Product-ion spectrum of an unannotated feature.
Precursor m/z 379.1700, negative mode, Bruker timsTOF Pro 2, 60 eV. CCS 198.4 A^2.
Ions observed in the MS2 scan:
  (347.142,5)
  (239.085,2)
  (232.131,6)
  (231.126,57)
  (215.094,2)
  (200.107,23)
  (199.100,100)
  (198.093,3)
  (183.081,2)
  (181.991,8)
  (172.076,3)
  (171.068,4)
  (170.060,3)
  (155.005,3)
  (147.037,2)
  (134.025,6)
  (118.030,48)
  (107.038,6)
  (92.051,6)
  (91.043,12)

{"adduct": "[M-H]-", "formula": "C19H28N2O4S", "groups": "amide, methoxy, sulfonamide, benzene ring", "smiles": "COC1(C(=O)Nc2ccc(S(=O)(=O)NC3CCCC3)cc2)CCCCC1", "name": "N-[4-(cyclopentylsulfamoyl)phenyl]-1-methoxycyclohexane-1-carboxamide"}
